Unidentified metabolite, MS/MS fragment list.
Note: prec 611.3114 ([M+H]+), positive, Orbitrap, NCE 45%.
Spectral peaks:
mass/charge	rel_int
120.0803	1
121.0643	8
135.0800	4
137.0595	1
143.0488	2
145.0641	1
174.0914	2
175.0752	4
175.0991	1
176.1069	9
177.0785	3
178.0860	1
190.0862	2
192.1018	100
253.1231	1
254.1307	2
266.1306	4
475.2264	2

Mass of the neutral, [M+H]+ basis: 611.3114 - 1.0073 = 610.3041 Da
Of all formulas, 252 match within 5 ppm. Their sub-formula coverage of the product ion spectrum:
C29H43F5N2O6 0.0 ppm, 100%
C37H42N2O6 -0.3 ppm, 100%
C27H40F2N8O6 +0.4 ppm, 100%
Tied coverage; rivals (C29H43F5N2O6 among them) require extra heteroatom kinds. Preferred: C37H42N2O6, -0.3 ppm, RDBE 18.
Fragment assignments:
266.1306 C18H18O2+, loss of C19H25N2O4
192.1018 C11H14NO2+, loss of C26H29NO4
177.0785 C10H11NO2+, loss of C27H32NO4
176.1069 C11H14NO+, loss of C26H29NO5
175.0752 C11H11O2+, loss of C26H32N2O4
135.0800 C9H11O+, loss of C28H32N2O5
121.0643 C8H9O+, loss of C29H34N2O5; methoxybenzyl
Portions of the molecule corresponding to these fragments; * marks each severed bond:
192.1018 *C1c2cc(O)c(OC)cc2CCN1C
135.0800 *C(*)Cc1ccc(OC)cc1
121.0643 *Cc1ccc(OC)cc1
Result: Isoliensinine | C37H42N2O6 | COc1ccc(CC2c3cc(Oc4cc(CC5c6cc(O)c(OC)cc6CCN5C)ccc4O)c(OC)cc3CCN2C)cc1
Be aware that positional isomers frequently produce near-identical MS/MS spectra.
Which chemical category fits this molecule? Organoheterocyclic compounds > Isoquinolines and derivatives > Benzylisoquinolines
